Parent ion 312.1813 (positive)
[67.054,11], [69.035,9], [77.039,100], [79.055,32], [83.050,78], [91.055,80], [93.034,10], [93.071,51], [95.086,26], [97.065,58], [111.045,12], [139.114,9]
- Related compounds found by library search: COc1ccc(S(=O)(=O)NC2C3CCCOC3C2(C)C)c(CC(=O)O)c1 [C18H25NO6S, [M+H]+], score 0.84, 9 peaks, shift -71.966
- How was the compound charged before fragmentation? [M+H]+
- Formula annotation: C16H25NO5
- What's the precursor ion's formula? C16H26NO5+
- Peak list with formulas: 97.065 C6H9O+, 93.071 C7H9+, 91.055 C7H7+, 83.050 C5H7O+, 77.039 C6H5+
- Compound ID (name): (3R,4S,5R)-N-{8,8-dimethyl-2-oxabicyclo[4.2.0]octan-7-yl}-3,4,5-trihydroxycyclohex-1-ene-1-carboxamide
- SMILES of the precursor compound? CC1(C)C(NC(=O)C2=CC(O)C(O)C(O)C2)C2CCCOC21
- Instrument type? Bruker timsTOF Pro 2
- Energy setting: 60 eV
- Collision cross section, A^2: 175.9
